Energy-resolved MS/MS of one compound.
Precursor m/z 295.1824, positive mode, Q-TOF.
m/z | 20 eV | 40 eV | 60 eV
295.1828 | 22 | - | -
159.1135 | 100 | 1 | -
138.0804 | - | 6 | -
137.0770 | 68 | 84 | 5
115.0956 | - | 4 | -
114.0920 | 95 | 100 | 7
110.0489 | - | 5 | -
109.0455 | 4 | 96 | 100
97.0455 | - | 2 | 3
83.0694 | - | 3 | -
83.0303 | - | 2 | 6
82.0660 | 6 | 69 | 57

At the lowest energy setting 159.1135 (C7H15N2O2+) is the base peak; at the highest, 109.0455 (C7H6F+) is.
Precursor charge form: [M+H]+. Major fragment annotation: 159.1135 C7H15N2O2+, 137.0770 C9H10F+, 114.0920 C6H12NO+, 109.0455 C7H6F+, 82.0660 C5H8N+. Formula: C16H23FN2O2. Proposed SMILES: COC1CC(C(=O)NC(C)(C)c2ccc(F)cc2)N(C)C1.
